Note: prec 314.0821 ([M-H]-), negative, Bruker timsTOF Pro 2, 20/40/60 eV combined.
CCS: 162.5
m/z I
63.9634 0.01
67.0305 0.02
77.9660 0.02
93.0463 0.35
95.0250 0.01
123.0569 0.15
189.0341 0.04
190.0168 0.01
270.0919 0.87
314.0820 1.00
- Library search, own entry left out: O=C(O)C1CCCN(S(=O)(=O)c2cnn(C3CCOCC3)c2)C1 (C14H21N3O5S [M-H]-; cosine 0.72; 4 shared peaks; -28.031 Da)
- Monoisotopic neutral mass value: 315.0889
- Which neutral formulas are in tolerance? C12H17N3O5S (+1.5 ppm), C10H14ClF4N5 (+6.3 ppm), C10H11F6N5 (-7.9 ppm); 56 CHNOPSFCl formulas within 10 ppm
- What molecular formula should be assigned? C12H17N3O5S
- Give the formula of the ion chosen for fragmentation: C12H16N3O5S-
- Which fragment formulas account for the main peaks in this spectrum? 270.0919 C11H16N3O3S-, 189.0341 C6H9N2O3S-, 123.0569 C6H7N2O-, 93.0463 C5H5N2-
- Which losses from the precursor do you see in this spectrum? CO2 (carbon dioxide) to 270.0919
- Deduced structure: O=C(O)C1CCCN(S(=O)(=O)c2cnn3c2OCCC3)C1
